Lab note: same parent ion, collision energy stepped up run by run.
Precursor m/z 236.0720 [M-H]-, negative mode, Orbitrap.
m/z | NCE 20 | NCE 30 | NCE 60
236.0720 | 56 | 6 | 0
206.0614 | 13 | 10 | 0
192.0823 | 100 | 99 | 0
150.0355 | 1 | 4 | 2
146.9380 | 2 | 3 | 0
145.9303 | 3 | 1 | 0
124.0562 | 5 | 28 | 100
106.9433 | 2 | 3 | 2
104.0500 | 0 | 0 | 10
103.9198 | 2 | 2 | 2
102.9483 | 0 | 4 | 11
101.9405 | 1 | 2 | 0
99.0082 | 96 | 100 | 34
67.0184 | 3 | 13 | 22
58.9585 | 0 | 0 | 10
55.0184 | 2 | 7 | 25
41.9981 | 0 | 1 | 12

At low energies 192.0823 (C11H11FNO-) dominates the spectrum; 124.0562 (C7H7FN-) does so at high energies.
1. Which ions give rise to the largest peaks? 206.0614 C11H9FNO2-, 192.0823 C11H11FNO-, 124.0562 C7H7FN-, 99.0082 C4H3O3-, 67.0184 C4H3O-, 55.0184 C3H3O-, 41.9981 CNO-
2. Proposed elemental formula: C12H12FNO3
3. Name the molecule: 1-(3-fluoro-4-methylphenyl)-5-oxopyrrolidine-3-carboxylic acid
4. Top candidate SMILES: Cc1ccc(N2CC(C(=O)O)CC2=O)cc1F
